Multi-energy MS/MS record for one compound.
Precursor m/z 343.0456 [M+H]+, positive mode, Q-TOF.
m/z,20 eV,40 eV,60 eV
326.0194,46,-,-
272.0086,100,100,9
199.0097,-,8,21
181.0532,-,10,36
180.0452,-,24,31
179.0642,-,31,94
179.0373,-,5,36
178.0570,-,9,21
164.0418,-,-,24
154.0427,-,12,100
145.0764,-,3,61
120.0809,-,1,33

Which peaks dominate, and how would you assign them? 326.0194 C13H13ClN3OS2+, 272.0086 C10H11ClN3S2+, 120.0809 C8H10N+. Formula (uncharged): C13H15ClN4OS2. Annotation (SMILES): Cc1cc(C)c(Nc2nnc(SCCC(N)=O)s2)c(Cl)c1. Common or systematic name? 3-({5-[(2-chloro-4,6-dimethylphenyl)amino]-1,3,4-thiadiazol-2-yl}sulfanyl)propanamide.
